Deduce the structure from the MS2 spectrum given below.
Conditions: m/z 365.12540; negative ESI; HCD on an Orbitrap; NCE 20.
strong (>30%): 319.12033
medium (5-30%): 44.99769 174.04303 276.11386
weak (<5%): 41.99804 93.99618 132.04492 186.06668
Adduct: [M+HCOO]-
Formula: C18H16N4O2
Smiles: Cn1c(CNC(=O)Cc2noc3ccccc23)nc2ccccc21
